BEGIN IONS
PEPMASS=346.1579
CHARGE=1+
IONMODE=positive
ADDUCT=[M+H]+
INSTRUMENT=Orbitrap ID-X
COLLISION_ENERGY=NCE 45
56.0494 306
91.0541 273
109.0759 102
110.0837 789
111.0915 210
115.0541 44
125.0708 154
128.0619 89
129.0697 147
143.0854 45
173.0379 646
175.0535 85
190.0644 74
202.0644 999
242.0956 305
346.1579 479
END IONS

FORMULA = C18H23N3O2S
SMILES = Cc1nn(C)c(C)c1S(=O)(=O)N1CC2(CC(c3ccccc3)C2)C1
